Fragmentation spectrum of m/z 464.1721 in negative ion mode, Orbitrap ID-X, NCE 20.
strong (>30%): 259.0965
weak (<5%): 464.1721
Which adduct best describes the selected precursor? [M-H]-. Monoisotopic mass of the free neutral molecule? 465.1788. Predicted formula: C26H27NO7. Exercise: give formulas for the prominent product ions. 259.0965 C15H15O4-. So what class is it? Carboxylic acids and derivatives. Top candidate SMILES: Cc1cc(=O)oc2c3c(cc(OCC(=O)NC(Cc4ccccc4)C(=O)O)c12)OC(C)(C)CC3.
